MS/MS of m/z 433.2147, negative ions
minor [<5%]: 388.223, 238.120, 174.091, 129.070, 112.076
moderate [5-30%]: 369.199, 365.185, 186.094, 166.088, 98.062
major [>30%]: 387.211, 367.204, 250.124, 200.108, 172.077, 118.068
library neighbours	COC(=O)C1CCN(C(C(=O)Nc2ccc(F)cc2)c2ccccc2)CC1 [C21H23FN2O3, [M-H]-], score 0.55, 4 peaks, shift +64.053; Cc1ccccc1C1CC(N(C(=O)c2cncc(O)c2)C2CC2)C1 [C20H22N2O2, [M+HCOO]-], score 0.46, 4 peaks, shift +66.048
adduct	[M+HCOO]-
formula	C22H29FN2O3
rdbe	9
smiles	CC(C)C(F)C(=O)NCC1(O)CCN(C(=O)c2ccc3c(c2)CCC=C3)CC1
instrument	Bruker timsTOF Pro 2
collision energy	40 eV
ccs	212.3
